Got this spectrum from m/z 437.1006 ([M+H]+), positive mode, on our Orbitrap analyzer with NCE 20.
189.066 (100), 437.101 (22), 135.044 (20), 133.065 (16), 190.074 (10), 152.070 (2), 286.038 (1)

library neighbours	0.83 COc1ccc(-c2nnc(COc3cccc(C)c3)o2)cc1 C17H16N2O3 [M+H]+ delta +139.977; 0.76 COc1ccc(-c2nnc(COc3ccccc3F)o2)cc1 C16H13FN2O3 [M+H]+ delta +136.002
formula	C22H17ClN4O4
smiles	COc1ccc(-c2nnc(COc3ccc(NC(=O)c4cccnc4Cl)cc3)o2)cc1
name	2-CHLORO-N-(4-{[5-(4-METHOXYPHENYL)-1,3,4-OXADIAZOL-2-YL]METHOXY}PHENYL)PYRIDINE-3-CARBOXAMIDE
